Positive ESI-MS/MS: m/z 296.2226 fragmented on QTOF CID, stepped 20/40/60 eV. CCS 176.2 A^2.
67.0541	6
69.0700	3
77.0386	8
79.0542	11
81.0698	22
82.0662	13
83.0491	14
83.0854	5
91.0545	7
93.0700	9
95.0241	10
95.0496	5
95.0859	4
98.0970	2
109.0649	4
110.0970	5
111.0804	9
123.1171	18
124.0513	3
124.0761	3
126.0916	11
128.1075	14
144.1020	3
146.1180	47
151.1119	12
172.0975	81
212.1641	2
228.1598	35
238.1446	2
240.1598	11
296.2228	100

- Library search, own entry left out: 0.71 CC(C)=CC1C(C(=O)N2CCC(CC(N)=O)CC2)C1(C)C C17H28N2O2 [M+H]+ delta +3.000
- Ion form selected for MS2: [M+H]+
- Top-ranked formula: C17H29NO3
- Assign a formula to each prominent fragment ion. 228.1598 C12H22NO3+, 172.0975 C8H14NO3+, 146.1180 C7H16NO2+, 123.1171 C9H15+, 81.0698 C6H9+
- List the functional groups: amide, alcohol, piperidine
- Deduced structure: CC(C)=CC1C(C(=O)N2CCC(CO)(CO)CC2)C1(C)C
